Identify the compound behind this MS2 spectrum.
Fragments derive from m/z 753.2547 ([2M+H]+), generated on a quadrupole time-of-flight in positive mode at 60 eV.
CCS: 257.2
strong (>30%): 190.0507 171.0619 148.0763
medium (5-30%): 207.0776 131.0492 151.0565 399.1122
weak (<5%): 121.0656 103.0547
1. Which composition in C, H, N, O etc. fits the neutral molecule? C19H18F2N2O4
2. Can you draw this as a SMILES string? CC(NC(=O)c1cccc(N2CCOC2=O)c1)c1ccccc1OC(F)F
